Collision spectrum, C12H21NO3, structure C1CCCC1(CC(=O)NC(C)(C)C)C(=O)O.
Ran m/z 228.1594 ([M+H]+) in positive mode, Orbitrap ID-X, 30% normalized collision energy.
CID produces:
57.0696 / 11 "C4H9+", 67.0539 / 5 "C5H7+", 71.0488 / 5 "C4H7O+", 83.0852 / 3 "C6H11+", 84.0804 / 12 "C5H10N+", 109.0645 / 3 "C7H9O+", 126.0911 / 100 "C7H12NO+", 127.0752 / 7 "C7H11O2+", 130.0861 / 3 "C6H12NO2+", 154.0861 / 93 "C8H12NO2+", 210.1491 / 4 "C12H20NO2+"
